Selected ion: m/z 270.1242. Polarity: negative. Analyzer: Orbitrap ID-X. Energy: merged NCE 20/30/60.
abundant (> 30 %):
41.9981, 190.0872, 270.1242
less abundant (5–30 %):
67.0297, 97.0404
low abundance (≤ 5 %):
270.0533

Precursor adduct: [M-H]-. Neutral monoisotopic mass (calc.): 271.1321. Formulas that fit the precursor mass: C10H18ClN7 (+0.9 ppm), C15H17N3O2 (-2.2 ppm), C10H17F4N3O (+2.6 ppm), C7H19ClFN7O (-3.3 ppm); 8 CHNOPSFCl formulas within 5 ppm. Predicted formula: C15H17N3O2. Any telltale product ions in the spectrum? 41.9981 = cyanate. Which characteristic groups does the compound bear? amide; benzene ring; pyrazole. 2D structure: CC1(C)COc2ccc(C(=O)NCc3ccn[nH]3)cc21.
